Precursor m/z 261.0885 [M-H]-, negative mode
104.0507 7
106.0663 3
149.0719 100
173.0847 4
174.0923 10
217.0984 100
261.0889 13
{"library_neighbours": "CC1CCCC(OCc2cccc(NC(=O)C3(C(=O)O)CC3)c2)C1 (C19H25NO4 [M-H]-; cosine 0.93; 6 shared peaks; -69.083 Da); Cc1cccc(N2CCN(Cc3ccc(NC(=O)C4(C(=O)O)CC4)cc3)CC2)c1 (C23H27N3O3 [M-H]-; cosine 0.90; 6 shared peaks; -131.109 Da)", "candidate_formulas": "C13H20ClFS (-0.2 ppm), C13H14N2O4 (+1.6 ppm), C7H15N6O3P (+5.5 ppm); 21 CHNOPSFCl formulas within 10 ppm", "formula": "C13H14N2O4", "fragments": "217.0984 C12H13N2O2-; 174.0923 C11H12NO-; 149.0719 C8H9N2O-", "smiles": "NC(=O)Cc1ccc(NC(=O)C2(C(=O)O)CC2)cc1", "instrument": "Bruker timsTOF Pro 2", "collision_energy": "20/40/60 eV combined", "ccs": "165.7"}
